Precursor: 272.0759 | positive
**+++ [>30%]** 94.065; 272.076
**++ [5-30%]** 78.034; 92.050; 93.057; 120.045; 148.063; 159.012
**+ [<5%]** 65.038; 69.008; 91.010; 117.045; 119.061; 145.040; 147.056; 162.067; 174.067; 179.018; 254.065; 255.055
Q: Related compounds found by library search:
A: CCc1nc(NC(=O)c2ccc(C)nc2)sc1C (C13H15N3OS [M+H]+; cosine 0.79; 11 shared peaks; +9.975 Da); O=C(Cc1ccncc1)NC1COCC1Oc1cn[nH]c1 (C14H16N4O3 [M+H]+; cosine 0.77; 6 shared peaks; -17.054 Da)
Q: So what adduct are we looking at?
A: [M+H]+
Q: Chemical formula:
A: C10H8F3N5O
Q: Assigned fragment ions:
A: 159.012 C4HF2N4O+, 120.045 C7H6NO+, 94.065 C6H8N+, 92.050 C6H6N+, 78.034 C5H4N+
Q: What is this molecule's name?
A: 6-methyl-N-[5-(trifluoromethyl)-4H-1,2,4-triazol-3-yl]pyridine-3-carboxamide
Q: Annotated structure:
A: Cc1ccc(C(=O)Nc2nnc(C(F)(F)F)[nH]2)cn1
Q: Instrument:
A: Bruker timsTOF Pro 2
Q: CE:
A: 20/40/60 eV combined
Q: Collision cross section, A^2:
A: 155.7
